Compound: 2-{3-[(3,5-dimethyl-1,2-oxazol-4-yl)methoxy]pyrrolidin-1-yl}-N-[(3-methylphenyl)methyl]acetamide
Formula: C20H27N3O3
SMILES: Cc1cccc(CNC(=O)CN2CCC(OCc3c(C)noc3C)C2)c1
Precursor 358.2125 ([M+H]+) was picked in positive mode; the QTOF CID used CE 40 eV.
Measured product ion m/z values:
68.050	35%
82.066	4%
98.061	14%
100.076	100%
105.071	30%
110.061	80%
126.056	3%
209.130	4%
249.161	6%
